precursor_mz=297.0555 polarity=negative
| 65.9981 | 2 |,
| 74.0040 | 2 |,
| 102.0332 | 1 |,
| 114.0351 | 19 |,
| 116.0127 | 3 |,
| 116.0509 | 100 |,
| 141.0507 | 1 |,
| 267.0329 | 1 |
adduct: [M-H]-
candidate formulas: C15H11ClN4O (+2.1 ppm), C10H19O6PS (-4.1 ppm), C7H15ClN6O3S (+4.3 ppm), C12H17ClF2O2S (+7.4 ppm); 64 CHNOPSFCl formulas within 10 ppm
formula: C15H11ClN4O
fragments: 116.0127 C7H2NO-
name: N-(4-chlorophenyl)-4-(1H-1,2,3-triazol-1-yl)benzamide
smiles: O=C(Nc1ccc(Cl)cc1)c1ccc(-n2ccnn2)cc1
instrument: Bruker timsTOF Pro 2
collision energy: 60 eV
ccs: 169.8
